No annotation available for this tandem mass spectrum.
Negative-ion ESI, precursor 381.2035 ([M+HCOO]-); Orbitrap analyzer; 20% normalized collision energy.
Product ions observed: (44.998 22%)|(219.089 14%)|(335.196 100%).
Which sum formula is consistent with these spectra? C18H28N2O4. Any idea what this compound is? acebutolol. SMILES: CCCC(=O)Nc1ccc(OCC(O)CNC(C)C)c(C(C)=O)c1.
